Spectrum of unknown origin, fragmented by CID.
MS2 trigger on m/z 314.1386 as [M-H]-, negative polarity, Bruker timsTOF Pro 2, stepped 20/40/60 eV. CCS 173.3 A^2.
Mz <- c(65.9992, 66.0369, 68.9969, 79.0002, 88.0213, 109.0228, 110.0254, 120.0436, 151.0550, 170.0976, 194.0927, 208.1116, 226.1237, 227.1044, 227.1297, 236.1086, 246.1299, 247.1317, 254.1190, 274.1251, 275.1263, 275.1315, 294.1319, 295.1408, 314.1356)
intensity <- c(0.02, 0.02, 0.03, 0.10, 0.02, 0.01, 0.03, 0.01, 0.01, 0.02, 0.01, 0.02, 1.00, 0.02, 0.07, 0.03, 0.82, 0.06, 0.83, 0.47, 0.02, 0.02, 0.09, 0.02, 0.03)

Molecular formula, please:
C16H20F3NO2
Connectivity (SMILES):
O=C(COCC(F)(F)F)NCC1CCCC1c1ccccc1
